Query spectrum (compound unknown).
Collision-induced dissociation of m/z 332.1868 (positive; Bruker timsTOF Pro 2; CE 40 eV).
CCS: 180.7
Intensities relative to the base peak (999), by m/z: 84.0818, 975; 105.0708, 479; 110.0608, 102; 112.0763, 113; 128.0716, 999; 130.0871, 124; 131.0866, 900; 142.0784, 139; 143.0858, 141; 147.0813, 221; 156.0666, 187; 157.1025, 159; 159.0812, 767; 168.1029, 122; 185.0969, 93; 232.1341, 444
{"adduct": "[M+H]+", "formula": "C19H25NO4", "name": "3-methyl-1-[2-(4-methylphenyl)oxane-3-carbonyl]pyrrolidine-3-carboxylic acid", "smiles": "Cc1ccc(C2OCCCC2C(=O)N2CCC(C)(C(=O)O)C2)cc1"}
